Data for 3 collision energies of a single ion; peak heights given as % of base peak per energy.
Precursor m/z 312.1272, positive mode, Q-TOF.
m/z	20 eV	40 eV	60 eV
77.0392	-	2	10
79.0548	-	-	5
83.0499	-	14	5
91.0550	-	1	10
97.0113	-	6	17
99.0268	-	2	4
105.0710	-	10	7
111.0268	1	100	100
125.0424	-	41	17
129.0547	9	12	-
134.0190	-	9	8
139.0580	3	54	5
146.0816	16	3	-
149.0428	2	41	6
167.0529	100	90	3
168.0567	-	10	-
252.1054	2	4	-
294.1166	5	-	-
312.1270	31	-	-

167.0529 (C9H11OS+) dominates at low energy and 111.0268 (C6H7S+) at high energy.
{"adduct": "[M+H]+", "fragments": "167.0529 C9H11OS+, 149.0428 C9H9S+, 146.0816 C6H12NO3+, 139.0580 C8H11S+, 129.0547 C6H9O3+, 125.0424 C7H9S+, 111.0268 C6H7S+, 97.0113 C5H5S+", "formula": "C15H21NO4S", "smiles": "Cc1ccc(CCCC(=O)NC2(CC(=O)O)CCOC2)s1", "name": "2-{3-[4-(5-methylthiophen-2-yl)butanamido]oxolan-3-yl}acetic acid"}
